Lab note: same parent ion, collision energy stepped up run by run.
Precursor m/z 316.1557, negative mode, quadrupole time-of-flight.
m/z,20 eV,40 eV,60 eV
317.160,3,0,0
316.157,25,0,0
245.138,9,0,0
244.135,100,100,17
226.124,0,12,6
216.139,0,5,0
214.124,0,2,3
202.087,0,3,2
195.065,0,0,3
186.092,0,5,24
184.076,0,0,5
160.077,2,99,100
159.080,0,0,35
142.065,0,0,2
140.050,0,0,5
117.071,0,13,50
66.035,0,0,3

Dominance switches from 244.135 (C15H18NO2-) to 160.077 (C10H10NO-) across the collision energy range.
Question: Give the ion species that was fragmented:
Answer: [M-H]-
Question: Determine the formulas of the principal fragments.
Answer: 244.135 C15H18NO2-, 226.124 C15H16NO-, 186.092 C12H12NO-, 160.077 C10H10NO-, 159.080 C11H11O-, 117.071 C9H9-
Question: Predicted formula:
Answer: C18H23NO4
Question: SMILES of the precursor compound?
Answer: O=C(O)CCN(CC1CCCO1)C(=O)c1ccc2c(c1)CCC2
